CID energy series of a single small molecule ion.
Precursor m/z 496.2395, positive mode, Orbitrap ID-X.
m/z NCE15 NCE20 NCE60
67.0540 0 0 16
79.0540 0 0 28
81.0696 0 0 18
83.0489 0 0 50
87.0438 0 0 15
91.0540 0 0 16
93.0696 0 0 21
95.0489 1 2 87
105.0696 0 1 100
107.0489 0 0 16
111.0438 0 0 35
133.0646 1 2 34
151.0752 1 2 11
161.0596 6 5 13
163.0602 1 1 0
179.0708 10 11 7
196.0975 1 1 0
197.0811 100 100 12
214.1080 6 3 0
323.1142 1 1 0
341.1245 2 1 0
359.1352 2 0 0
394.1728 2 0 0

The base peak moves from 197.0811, C10H13O4+, at the lowest energy to 105.0696, C8H9+, at the highest.
Q: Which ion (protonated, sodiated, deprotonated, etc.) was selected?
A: [M+NH4]+
Q: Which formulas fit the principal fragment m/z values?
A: 197.0811 C10H13O4+; 179.0708 C10H11O3+; 161.0596 C10H9O2+; 151.0752 C9H11O2+; 133.0646 C9H9O+; 111.0438 C6H7O2+; 107.0489 C7H7O+; 105.0696 C8H9+
Q: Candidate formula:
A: C21H34O12
Q: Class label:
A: Prenol lipids / Terpene glycosides
Q: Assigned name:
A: Kanokoside B
Q: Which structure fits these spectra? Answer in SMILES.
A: OC1C(CO)OC(OCC2=COC(OC(=O)CC(C)C)C3C2CC(O)C3(O)CO)C(O)C1O
